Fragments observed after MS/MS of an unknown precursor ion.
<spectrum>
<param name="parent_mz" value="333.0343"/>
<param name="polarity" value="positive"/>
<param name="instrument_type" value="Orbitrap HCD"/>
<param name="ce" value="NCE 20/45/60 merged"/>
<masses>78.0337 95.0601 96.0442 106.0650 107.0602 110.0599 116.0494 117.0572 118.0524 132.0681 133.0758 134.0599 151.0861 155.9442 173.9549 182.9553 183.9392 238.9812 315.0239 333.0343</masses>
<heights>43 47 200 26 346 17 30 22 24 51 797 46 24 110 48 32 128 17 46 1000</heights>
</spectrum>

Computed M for [M+H]+: 333.0343 - 1.0073 = 332.0270
Elemental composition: C14H13BrN4O, -0.8 ppm, RDBE 10.
What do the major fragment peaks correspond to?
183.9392 C6H3BrNO+, loss of C8H11N3
155.9442 C5H3BrN+, loss of C9H11N3O
133.0758 C8H9N2+, loss of C6H5BrN2O
132.0681 C8H8N2+, loss of C6H6BrN2O
107.0602 C6H7N2+, loss of C8H7BrN2O
These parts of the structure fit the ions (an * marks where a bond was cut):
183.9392 *C(=O)c1cncc(Br)c1
155.9442 *c1cncc(Br)c1
133.0758 *C1CN(c2ccccn2)C1
132.0681 *C1CN(c2ccccn2)C1
The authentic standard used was 5-bromo-N-[1-(pyridin-2-yl)azetidin-3-yl]pyridine-3-carboxamide, C14H13BrN4O, SMILES O=C(NC1CN(c2ccccn2)C1)c1cncc(Br)c1.
